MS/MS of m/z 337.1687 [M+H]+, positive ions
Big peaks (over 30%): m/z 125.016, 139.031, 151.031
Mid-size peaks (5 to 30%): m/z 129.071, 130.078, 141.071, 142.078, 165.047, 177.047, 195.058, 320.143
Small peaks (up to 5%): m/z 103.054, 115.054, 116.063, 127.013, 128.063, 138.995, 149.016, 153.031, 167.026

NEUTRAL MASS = 336.1605
FORMULA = C18H25ClN2O2
FRAGMENTS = 195.058 C11H12ClO+, 177.047 C11H10Cl+, 165.047 C10H10Cl+, 151.031 C9H8Cl+, 142.078 C11H10+, 141.071 C11H9+, 139.031 C8H8Cl+, 125.016 C7H6Cl+
DIAGNOSTIC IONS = 125.016 = chlorobenzyl
SMILES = CC1(C)CN(C(=O)C2(c3ccccc3Cl)CCOCC2)CCN1
INSTRUMENT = Bruker timsTOF Pro 2
COLLISION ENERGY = 40 eV
CCS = 175.6
